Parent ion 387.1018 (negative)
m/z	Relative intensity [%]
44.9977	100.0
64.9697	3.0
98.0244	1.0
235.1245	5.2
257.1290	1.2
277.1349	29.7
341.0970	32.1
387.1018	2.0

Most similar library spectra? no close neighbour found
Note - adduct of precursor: [M+HCOO]-
Formula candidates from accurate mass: C7H18ClF3N6O4 (+1.7 ppm), C13H18F4N2O2S (+3.2 ppm), C18H16ClFN4 (-3.4 ppm), C15H19FN2O4S (-4.0 ppm); 44 CHNOPSFCl formulas within 5 ppm
Neutral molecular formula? C15H19FN2O4S
Looking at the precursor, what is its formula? C16H20FN2O6S-
Top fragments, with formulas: 341.0970 C15H18FN2O4S-; 277.1349 C15H18FN2O2-; 64.9697 HO2S-
SMILES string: CC(=O)NCC(=O)N1CCC(c2ccccc2F)S(=O)(=O)CC1
Instrument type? Orbitrap ID-X
Energy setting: NCE 15
